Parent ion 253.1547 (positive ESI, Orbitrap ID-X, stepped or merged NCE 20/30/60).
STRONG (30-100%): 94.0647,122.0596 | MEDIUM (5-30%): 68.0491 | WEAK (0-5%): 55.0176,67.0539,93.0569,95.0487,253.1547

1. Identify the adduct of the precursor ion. [M+H]+
2. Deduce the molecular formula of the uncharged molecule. C13H20N2O3
3. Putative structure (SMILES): OCC1CN(Cc2cnc(C3CC3)o2)CCC1O
